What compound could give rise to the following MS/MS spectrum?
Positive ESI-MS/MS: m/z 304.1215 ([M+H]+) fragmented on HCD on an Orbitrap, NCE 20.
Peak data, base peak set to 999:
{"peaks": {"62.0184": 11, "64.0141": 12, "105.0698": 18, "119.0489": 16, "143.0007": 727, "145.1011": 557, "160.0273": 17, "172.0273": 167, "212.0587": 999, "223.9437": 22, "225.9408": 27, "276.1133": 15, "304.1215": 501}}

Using [M+H]+, the arithmetic 304.1215 - 1.0073 gives 303.1142 Da for M.
At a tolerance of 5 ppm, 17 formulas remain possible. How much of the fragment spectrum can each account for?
C13H21NO5S +0.6 ppm, 97%
C16H18ClN3O +1.3 ppm, 97%
C15H18N3O2P +1.8 ppm, 97%
C12H19FN3O3P -1.9 ppm, 97%
Candidates C16H18ClN3O and C13H21NO5S explain the spectrum equally; C16H18ClN3O is correct (+1.3 ppm, RDBE 9).
Fragment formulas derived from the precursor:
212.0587 C9H11ClN3O+, loss of C7H8
172.0273 C6H7ClN3O+, loss of C10H12
145.1011 C11H13+, loss of C5H6ClN3O
143.0007 C5H4ClN2O+, loss of C11H15N
Fragment-to-structure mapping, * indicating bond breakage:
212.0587 *C1CCCN1C(=O)c1c(Cl)cnn1C
172.0273 *CN(*)C(=O)c1c(Cl)cnn1C
145.1011 *CCCC(*)c1ccccc1C
143.0007 *C(=O)c1c(Cl)cnn1C
Which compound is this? 4-CHLORO-1-METHYL-5-[2-(2-METHYLPHENYL)PYRROLIDINE-1-CARBONYL]-1H-PYRAZOLE, C16H18ClN3O, SMILES Cc1ccccc1C1CCCN1C(=O)c1c(Cl)cnn1C.
